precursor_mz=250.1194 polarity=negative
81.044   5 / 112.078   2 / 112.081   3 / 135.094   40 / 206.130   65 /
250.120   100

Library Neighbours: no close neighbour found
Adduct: [M-H]-
Candidate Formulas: C10H19F2N3S (-0.4 ppm), C12H17N3O3 (-1.3 ppm), C7H18ClN7O (+2.2 ppm), C9H18FN3O4 (-5.8 ppm), C8H13N9O (+9.4 ppm); 9 CHNOPSFCl formulas within 10 ppm
Formula: C12H17N3O3
Smiles: CCN1C(=O)CCC(C(=O)O)C1c1cnn(C)c1
Instrument: Bruker timsTOF Pro 2
Collision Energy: stepped 20/40/60 eV
Ccs: 162.0
